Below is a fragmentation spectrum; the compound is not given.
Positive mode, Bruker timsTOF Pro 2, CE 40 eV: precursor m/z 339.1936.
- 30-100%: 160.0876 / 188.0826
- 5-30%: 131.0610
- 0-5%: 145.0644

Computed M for [M+H]+: 339.1936 - 1.0073 = 338.1863
Note: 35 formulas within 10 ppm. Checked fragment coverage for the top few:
C15H23FN6O2 -1.0 ppm, 100%
C18H22N6O +2.4 ppm, 100%
C16H27N4O2P -2.5 ppm, 100%
C17H26N2O5 +6.4 ppm, 100%
The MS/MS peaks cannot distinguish C18H22N6O from C17H26N2O5. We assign C18H22N6O (+2.4 ppm error, RDBE 11).
Consistent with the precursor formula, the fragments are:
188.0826 C10H10N3O+, loss of C8H13N3
160.0876 C9H10N3+, loss of C9H13N3O
131.0610 C8H7N2+, loss of C10H16N4O
Cleavage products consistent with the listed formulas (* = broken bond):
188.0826 *C(=O)c1ccc2[nH]c(N(C)C)nc2c1
160.0876 *c1ccc2[nH]c(N(C)C)nc2c1
Thus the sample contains N,N-dimethyl-5-[2-(1H-pyrazol-3-yl)piperidine-1-carbonyl]-1H-1,3-benzodiazol-2-amine (C18H22N6O), drawn as CN(C)c1nc2cc(C(=O)N3CCCCC3c3cc[nH]n3)ccc2[nH]1.
